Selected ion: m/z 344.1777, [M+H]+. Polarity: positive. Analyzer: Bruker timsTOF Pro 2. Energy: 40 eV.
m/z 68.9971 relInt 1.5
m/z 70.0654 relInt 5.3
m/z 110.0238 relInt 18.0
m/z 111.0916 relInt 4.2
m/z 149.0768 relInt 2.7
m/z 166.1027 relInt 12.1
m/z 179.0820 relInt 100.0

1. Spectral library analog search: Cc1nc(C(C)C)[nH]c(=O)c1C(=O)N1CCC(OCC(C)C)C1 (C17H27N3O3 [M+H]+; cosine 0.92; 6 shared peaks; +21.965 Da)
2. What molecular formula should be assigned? C19H22FN3O2
3. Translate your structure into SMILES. Cc1nc(C(C)C)[nH]c(=O)c1C(=O)N1CCC(c2ccc(F)cc2)C1
